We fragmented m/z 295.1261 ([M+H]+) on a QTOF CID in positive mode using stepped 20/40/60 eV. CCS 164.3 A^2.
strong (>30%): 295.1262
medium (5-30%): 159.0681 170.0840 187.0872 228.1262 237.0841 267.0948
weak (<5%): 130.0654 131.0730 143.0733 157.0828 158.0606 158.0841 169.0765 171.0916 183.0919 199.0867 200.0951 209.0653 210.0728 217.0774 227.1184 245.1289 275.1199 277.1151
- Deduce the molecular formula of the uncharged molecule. C15H16F2N2O2
- Proposed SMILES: Cc1cc(N2CCC(O)C2)c2cc(OC(F)F)ccc2n1
